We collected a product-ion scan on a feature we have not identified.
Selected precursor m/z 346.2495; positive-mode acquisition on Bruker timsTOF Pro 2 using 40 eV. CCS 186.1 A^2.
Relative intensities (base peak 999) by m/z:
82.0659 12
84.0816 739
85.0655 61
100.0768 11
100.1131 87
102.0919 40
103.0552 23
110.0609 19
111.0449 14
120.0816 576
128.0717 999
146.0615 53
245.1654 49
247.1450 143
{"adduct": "[M+H]+", "formula": "C20H31N3O2", "smiles": "CC1CCN(C(CNC(=O)N2CCCC(O)C2)c2ccccc2)CC1", "name": "3-hydroxy-N-[2-(4-methylpiperidin-1-yl)-2-phenylethyl]piperidine-1-carboxamide"}
